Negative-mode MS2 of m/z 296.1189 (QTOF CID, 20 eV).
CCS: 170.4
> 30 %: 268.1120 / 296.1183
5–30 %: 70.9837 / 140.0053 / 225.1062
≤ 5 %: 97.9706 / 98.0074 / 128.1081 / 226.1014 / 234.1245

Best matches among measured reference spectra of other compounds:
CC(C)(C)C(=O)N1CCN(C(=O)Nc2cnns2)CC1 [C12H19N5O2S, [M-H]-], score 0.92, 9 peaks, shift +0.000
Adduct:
[M-H]-
Possible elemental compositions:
C10H13F2N9 (-0.1 ppm), C12H19N5O2S (+0.8 ppm), C9H17F2N5O4 (+4.4 ppm), C9H18ClF2N7 (-6.2 ppm); 26 CHNOPSFCl formulas within 10 ppm
Formula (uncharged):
C12H19N5O2S
Assigned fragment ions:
128.1081 C7H14NO-
Identify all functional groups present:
amide, urea
Write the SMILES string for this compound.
n1cc(NC(=O)N2CCCN(C(=O)C(C)C)CC2)sn1
